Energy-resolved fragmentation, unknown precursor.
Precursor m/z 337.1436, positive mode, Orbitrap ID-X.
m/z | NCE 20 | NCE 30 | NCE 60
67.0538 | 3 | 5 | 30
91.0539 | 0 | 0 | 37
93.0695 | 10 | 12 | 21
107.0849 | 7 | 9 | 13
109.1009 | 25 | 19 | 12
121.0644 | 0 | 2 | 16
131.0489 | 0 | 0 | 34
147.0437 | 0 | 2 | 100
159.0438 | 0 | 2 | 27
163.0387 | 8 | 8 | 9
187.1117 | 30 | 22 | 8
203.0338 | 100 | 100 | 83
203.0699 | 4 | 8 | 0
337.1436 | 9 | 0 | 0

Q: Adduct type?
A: [M+H]+
Q: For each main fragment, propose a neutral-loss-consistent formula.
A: 203.0338 C11H7O4+, 159.0438 C10H7O2+, 109.1009 C8H13+, 107.0849 C8H11+, 93.0695 C7H9+, 91.0539 C7H7+, 67.0538 C5H7+
Q: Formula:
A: C21H20O4
Q: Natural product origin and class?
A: Shikimates and Phenylpropanoids / Coumarins
Q: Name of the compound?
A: Anhydronotoptol
Q: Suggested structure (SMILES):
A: C=C(C)C=CCC(C)=CCOc1c2ccoc2cc2oc(=O)ccc12
Q: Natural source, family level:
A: Apiaceae
